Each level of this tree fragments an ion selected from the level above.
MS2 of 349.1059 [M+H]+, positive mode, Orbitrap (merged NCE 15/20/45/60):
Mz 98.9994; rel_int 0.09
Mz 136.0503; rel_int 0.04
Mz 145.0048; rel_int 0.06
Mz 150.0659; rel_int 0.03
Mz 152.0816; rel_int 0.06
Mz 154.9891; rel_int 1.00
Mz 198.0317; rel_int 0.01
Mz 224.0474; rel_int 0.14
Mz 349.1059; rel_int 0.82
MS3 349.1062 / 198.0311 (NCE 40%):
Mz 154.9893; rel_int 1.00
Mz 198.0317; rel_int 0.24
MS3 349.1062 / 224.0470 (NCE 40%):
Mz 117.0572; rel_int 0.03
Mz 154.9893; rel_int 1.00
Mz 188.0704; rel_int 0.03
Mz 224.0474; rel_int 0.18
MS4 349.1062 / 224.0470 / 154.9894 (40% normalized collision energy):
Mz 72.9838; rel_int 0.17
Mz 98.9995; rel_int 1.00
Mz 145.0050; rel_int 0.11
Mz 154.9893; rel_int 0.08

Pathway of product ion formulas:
C16H18ClN4O3+, minus C7H9N3O gives C9H9ClNO2+
C16H18ClN4O3+, minus C5H7N3O gives C11H11ClNO2+, minus C4H7N gives C7H4ClO2+
Composition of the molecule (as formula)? C16H17ClN4O3. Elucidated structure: COc1cc(N2CCN(C(=O)c3cc(O)ccc3Cl)CC2)ncn1.
